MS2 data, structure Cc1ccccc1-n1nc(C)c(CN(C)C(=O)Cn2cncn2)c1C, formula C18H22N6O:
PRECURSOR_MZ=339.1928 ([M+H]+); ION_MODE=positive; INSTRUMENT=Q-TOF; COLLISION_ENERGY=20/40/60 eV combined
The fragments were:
strong (>30%): 199.124
medium (5-30%): 158.097 143.073 157.088
weak (<5%): 183.093 184.099 115.055
CCS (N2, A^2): 176.2
